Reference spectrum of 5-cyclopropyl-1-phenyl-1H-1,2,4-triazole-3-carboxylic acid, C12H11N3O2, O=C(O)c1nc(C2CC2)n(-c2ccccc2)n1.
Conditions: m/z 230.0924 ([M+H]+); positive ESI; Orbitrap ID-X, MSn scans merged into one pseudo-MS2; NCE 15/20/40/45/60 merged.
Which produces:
m/z 230.093 | 1.00 = C12H12N3O2+; 117.045 | 0.76; 105.045 | 0.08; 95.049 | 0.41; 90.034 | 0.16; 89.039 | 0.13; 77.038 | 0.11 = C6H5+; 65.039 | 0.52.
